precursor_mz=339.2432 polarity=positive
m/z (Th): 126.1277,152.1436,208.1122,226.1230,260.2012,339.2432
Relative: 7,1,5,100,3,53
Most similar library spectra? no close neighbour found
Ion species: [M+H]+
Calc. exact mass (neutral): 338.2358
Formula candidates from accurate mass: C22H30N2O (+0.3 ppm), C14H34N4O3S (+2.3 ppm), C19H31FN2O2 (-3.1 ppm); 8 CHNOPSFCl formulas within 5 ppm
Formula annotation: C22H30N2O
Give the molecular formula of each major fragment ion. 260.2012 C17H26NO+; 226.1230 C15H16NO+; 208.1122 C15H14N+; 126.1277 C8H16N+
Propose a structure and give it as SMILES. CC1CCCC(C)N1CCCC(O)(c1ccccc1)c1ccccn1
Any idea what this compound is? Pirmenol
Which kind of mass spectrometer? Orbitrap ID-X
Which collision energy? NCE 20
